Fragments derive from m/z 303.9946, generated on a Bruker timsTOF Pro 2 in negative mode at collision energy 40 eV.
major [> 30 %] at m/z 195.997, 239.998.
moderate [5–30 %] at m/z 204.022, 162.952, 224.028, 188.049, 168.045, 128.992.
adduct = [M-H]-
neutral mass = 305.0022
precursor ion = C12H9Cl2FNO3-
fragments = 239.998 C11H8Cl2NO-, 204.022 C11H7ClNO-, 195.997 C9H4ClFNO-
formula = C12H10Cl2FNO3
rdbe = 7
groups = carboxylic acid, amide, benzene ring, pyrrolidine, aryl fluoride, aryl chloride
smiles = O=C(O)C1CCCN1C(=O)c1cc(F)c(Cl)cc1Cl
name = (2R)-1-(2,4-dichloro-5-fluorobenzoyl)pyrrolidine-2-carboxylic acid
